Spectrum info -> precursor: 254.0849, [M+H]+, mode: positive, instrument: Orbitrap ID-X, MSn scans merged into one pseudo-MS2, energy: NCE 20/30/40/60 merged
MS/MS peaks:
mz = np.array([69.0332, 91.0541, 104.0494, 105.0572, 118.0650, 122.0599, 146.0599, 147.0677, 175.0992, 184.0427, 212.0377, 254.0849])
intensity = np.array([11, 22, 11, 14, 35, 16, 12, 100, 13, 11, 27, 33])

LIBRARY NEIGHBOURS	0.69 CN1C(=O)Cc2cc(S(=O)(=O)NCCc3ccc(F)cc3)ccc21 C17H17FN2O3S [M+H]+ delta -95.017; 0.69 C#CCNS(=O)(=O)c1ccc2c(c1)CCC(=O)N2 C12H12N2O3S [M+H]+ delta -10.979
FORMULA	C12H15NO3S
PRECURSOR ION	C12H16NO3S+
FRAGMENTS	212.0377 C9H10NO3S+, 147.0677 C9H9NO+, 118.0650 C8H8N+
SMILES	CN(C(=O)C1CC1)c1ccc(S(C)(=O)=O)cc1
